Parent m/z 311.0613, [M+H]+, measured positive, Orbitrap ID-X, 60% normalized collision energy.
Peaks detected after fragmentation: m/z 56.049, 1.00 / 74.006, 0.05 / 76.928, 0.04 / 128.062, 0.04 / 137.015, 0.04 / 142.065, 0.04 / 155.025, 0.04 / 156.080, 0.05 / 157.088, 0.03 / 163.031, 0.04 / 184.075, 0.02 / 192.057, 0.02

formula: C14H15ClN2O2S
smiles: COC(=O)C1=C(C)N(C)C(=S)NC1c1ccccc1Cl
